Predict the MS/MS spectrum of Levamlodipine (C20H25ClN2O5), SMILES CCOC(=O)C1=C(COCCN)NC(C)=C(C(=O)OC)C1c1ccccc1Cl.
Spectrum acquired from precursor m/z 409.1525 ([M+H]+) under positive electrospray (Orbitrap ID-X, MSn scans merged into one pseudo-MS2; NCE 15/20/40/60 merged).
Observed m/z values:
Medium [5–30 %]: 248.047 [C13H11ClNO2+] 178.042 [C10H9ClN+] 170.060 [C11H8NO+] 143.073 [C10H9N+] 115.054 75.023 [C6H3+] 42.034 [C2H4N+]
Tall [> 30 %]: 294.089 [C15H17ClNO3+] 238.063 [C12H13ClNO2+] 220.052 [C12H11ClNO+] 206.037 [C11H9ClNO+] 165.010 149.015 142.065 [C10H8N+] 137.015 102.046
